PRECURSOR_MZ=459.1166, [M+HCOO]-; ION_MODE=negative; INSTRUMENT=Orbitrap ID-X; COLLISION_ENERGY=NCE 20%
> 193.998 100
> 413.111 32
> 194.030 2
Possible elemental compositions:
C17H18ClF3N6O (+0.3 ppm), C15H25F2N2O5PS (-1.4 ppm), C17H15FN8O4 (-3.9 ppm); 110 CHNOPSFCl formulas within 5 ppm
Which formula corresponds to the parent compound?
C17H18ClF3N6O
Annotate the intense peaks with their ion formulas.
413.111 C17H17ClF3N6O-; 193.998 C7H4ClF3N-
Groups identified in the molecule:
tertiary amine, urea, benzene ring, piperazine, pyrimidine, trifluoromethyl, aryl chloride
Proposed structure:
CN1CCN(c2ncc(NC(=O)Nc3ccc(Cl)c(C(F)(F)F)c3)cn2)CC1
